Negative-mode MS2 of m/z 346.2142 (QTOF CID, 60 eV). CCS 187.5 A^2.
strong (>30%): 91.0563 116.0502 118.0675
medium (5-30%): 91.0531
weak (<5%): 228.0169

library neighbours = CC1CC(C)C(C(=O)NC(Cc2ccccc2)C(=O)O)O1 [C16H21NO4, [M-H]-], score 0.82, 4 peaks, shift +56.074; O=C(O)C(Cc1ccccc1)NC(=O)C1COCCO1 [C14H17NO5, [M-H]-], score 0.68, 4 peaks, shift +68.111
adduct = [M-H]-
candidate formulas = C19H29N3O3 (+1.7 ppm), C9H27F2N9O3 (+2.8 ppm), C14H30ClN7O (+4.1 ppm); 20 CHNOPSFCl formulas within 10 ppm
formula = C19H29N3O3
fragments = 118.0675 C8H8N-, 116.0502 C8H6N-, 91.0563 C7H7-
smiles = CN1CCN(C(=O)C(Cc2ccccc2)NC(=O)C(O)C(C)C)CC1
